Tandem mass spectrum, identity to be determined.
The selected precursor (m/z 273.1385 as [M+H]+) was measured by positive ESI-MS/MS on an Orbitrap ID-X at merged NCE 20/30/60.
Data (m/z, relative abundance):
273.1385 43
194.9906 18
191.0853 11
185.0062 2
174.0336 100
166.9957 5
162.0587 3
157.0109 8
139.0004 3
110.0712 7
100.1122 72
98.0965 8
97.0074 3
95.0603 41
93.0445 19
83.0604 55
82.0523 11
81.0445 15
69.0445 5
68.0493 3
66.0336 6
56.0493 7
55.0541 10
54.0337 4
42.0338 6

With [M+H]+ as the ion type, we get M = 273.1385 - 1.0073 = 272.1312.
Q: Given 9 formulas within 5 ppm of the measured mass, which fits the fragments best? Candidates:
C19H16N2 -0.5 ppm, 63%
C9H14F2N8 +1.0 ppm, 91%
C11H20N4O2S +1.9 ppm, 91%
C16H17FN2O -4.7 ppm, 64%
No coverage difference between C11H20N4O2S and C9H14F2N8 was observed; formula = C11H20N4O2S (+1.9 ppm, RDBE 4).
Main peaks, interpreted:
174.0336 C5H8N3O2S+, loss of C6H13N
100.1122 C6H14N+, loss of C5H7N3O2S
95.0603 C5H7N2+, loss of C6H14N2O2S
93.0445 C5H5N2+, loss of C6H16N2O2S
83.0604 C4H7N2+, loss of C7H14N2O2S
Fragments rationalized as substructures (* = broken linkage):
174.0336 *S(=O)(=O)NCc1cn[nH]c1C
100.1122 *N1CCCCC1C
95.0603 *Cc1cn[nH]c1C
93.0445 *Cc1cn[nH]c1C
Pretty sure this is Cc1[nH]ncc1CNS(=O)(=O)N1CCCCC1C - formula checks out as C11H20N4O2S.
